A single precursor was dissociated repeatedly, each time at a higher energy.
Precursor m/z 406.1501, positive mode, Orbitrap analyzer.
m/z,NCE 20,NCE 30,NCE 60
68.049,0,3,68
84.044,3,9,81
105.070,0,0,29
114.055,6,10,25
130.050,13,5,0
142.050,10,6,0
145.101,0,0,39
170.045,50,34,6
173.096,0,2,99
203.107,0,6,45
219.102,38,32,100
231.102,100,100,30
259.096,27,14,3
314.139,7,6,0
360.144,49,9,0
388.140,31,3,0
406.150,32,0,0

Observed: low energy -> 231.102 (C14H15O3+) base peak; high energy -> 219.102 (C13H15O3+) base peak.
Adduct: [M+H]+
Fragments: 388.140 C20H22NO7+; 360.144 C19H22NO6+; 259.096 C15H15O4+; 231.102 C14H15O3+; 219.102 C13H15O3+; 203.107 C13H15O2+; 173.096 C12H13O+; 170.045 C7H8NO4+
Formula: C20H23NO8
Smiles: C(=O)(COc1ccc2c(CCC)cc(=O)oc2c1C)NC(CCC(=O)O)C(=O)O
Name: EiM07-16914
